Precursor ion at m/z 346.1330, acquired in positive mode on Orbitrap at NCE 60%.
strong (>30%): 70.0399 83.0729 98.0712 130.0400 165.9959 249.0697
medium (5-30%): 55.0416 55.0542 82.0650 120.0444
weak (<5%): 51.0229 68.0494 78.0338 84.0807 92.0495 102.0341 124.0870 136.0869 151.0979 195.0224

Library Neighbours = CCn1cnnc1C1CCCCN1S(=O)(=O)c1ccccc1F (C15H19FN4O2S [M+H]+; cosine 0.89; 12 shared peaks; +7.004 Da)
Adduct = [M+H]+
Formula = C16H19N5O2S
Precursor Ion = C16H20N5O2S+
Fragments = 249.0697 C12H13N2O2S+, 130.0400 C7H4N3+, 98.0712 C4H8N3+, 83.0729 C5H9N+, 70.0399 C2H4N3+
Smiles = CCn1cnnc1C1CCCCN1S(=O)(=O)c1cccc(C#N)c1
Name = 3-{[2-(4-ethyl-4H-1,2,4-triazol-3-yl)piperidino]sulfonyl}benzonitrile
